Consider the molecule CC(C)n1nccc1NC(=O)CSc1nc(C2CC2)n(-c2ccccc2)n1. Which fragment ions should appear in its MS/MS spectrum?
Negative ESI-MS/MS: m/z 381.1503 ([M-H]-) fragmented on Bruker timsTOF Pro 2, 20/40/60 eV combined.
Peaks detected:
strong (>30%): 216.0603 381.1495 307.1674
medium (5-30%): 200.0826 117.0456
weak (<5%): 149.0833
